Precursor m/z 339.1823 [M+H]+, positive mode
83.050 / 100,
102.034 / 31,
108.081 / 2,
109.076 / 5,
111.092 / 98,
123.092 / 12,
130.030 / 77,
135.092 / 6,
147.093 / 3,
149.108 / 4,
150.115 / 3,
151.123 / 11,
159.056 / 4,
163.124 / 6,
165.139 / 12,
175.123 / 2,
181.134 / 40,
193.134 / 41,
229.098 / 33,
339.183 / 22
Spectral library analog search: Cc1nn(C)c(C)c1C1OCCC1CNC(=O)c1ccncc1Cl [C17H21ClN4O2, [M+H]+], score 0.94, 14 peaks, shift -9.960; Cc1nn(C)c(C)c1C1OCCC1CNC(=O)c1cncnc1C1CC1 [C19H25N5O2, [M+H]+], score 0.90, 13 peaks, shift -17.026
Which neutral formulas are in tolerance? C19H22N4O2 (+2.2 ppm), C15H30O6S (-3.8 ppm), C16H26ClF3N2 (+4.0 ppm), C13H24F2N4O4 (-4.5 ppm), C18H26O6 (+6.2 ppm); 38 CHNOPSFCl formulas within 10 ppm
Which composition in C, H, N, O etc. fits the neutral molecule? C19H22N4O2
Notes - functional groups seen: amide; nitrile; benzene ring; pyrazole
Suggested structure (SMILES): Cc1nn(C)c(C)c1C1OCCC1CNC(=O)c1cccc(C#N)c1
MS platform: Bruker timsTOF Pro 2
Which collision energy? 20/40/60 eV combined
CCS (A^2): 176.3
